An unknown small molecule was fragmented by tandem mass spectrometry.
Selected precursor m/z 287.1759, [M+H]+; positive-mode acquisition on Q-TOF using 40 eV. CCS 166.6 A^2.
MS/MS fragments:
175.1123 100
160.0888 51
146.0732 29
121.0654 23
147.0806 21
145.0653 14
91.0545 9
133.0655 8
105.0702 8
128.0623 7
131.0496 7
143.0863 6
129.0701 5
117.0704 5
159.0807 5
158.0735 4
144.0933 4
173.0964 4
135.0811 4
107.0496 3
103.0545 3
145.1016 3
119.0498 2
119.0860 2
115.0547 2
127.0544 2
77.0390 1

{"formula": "C17H22N2O2", "groups": "amide; methoxy; nitrile; benzene ring", "smiles": "COc1ccc2c(c1)CCCC2CNC(=O)C(C)(C)C#N"}
